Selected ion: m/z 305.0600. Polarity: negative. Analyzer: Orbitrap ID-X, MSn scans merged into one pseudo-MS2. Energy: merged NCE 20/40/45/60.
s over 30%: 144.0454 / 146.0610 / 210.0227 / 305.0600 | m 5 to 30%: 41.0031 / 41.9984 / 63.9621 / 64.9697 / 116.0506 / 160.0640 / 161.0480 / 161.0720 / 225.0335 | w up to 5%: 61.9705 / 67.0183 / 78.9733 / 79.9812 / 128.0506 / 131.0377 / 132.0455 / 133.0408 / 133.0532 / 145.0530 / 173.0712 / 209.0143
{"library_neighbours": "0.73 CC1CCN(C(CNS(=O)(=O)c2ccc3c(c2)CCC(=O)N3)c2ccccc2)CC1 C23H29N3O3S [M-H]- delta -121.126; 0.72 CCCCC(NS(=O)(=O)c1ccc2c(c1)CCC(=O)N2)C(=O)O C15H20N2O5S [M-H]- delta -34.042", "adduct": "[M-H]-", "formula": "C14H14N2O4S", "smiles": "O=C1CCc2cc(S(=O)(=O)NCc3ccco3)ccc2N1", "name": "N-(2-furylmethyl)-2-oxo-1,2,3,4-tetrahydro-6-quinolinesulfonamide"}
